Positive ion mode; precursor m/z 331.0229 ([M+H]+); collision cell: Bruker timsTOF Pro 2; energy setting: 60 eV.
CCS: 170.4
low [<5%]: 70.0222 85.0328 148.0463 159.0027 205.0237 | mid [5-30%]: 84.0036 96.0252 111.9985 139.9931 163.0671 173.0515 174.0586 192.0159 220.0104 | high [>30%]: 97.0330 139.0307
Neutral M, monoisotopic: 330.0144
What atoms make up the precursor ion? C12H12FN2O4S2+
Interpreted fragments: 159.0027 C5H4FN2OS+; 139.9931 C6H4O2S+; 96.0252 C5H3FN+
m/z 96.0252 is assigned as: C5H3FN+
Determine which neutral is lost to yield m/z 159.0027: C7H8O3S
Predicted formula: C12H11FN2O4S2
Calculate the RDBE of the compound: 8
Substructure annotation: ester; methoxy; aniline nitrogen; sulfonamide; pyridine; thiophene; aryl fluoride
Candidate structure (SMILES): COC(=O)c1scc(C)c1S(=O)(=O)Nc1ccncc1F
